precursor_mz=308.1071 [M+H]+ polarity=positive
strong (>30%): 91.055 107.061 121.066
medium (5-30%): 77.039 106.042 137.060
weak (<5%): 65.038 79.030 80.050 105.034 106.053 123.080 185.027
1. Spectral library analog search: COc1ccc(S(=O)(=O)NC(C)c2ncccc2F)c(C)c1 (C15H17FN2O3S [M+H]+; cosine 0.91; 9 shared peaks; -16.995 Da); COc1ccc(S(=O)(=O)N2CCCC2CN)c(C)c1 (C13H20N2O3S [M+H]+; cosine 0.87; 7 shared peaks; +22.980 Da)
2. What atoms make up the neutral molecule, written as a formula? C14H17N3O3S
3. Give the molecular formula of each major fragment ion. 185.027 C8H9O3S+; 121.066 C8H9O+; 107.061 C6H7N2+; 91.055 C7H7+; 77.039 C6H5+
4. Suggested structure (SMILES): COc1ccc(S(=O)(=O)NC(C)c2cnccn2)c(C)c1
5. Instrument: Bruker timsTOF Pro 2
6. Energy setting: 40 eV
7. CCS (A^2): 168.6
